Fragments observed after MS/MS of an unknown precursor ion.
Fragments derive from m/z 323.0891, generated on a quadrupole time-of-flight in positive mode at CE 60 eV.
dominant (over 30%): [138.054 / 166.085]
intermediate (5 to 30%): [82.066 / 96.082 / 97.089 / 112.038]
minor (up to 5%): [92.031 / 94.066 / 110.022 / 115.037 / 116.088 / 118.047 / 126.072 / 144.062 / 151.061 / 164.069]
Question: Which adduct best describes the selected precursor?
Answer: [M+H]+
Question: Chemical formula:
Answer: C12H14ClF3N4O
Question: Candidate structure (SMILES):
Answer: CN1CC(NC(=O)c2ncncc2Cl)CCC1C(F)(F)F
